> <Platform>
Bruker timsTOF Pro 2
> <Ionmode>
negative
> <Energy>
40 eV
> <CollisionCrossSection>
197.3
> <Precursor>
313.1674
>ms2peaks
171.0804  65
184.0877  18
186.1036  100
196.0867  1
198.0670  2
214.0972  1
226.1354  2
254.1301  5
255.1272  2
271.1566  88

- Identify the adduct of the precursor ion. [M-H]-
- What's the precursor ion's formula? C17H21N4O2-
- Which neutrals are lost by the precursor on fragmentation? C2H2O (ketene) to 271.1566
- Which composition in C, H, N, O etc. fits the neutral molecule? C17H22N4O2
- RDBE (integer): 9
- Substructure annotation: amide; benzene ring; pyrazole
- Structure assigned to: 2-acetamido-2-methyl-N-[1-methyl-3-(2-methylphenyl)-1H-pyrazol-5-yl]propanamide
- Give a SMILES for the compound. CC(=O)NC(C)(C)C(=O)Nc1cc(-c2ccccc2C)nn1C
